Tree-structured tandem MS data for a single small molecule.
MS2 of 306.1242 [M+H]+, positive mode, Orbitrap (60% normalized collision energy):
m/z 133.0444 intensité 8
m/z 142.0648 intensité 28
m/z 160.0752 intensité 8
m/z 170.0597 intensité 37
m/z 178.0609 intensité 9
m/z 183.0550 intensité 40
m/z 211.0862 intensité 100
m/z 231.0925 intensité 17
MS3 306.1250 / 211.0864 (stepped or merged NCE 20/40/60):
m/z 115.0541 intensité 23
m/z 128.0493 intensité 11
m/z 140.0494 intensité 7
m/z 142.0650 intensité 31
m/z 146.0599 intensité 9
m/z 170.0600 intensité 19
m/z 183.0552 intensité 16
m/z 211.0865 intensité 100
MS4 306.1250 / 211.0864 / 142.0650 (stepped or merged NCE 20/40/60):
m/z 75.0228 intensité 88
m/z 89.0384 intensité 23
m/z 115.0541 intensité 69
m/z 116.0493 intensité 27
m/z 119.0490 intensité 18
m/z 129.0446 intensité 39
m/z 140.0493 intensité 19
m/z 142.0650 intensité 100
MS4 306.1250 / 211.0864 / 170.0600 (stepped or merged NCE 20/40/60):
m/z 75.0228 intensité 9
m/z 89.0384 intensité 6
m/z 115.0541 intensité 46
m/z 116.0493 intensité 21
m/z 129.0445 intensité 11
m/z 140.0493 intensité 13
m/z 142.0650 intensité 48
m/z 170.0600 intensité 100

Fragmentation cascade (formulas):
C15H17FN3O3+, minus C2H6FNO2 gives C13H11N2O+, minus C3H3NO gives C10H8N+
C15H17FN3O3+, minus C2H6FNO2 gives C13H11N2O+, minus C2H3N gives C11H8NO+
Formula	C15H16FN3O3
Smiles	COCCN1CC2=C(C1=O)C(c1ccccc1F)NC(=O)N2
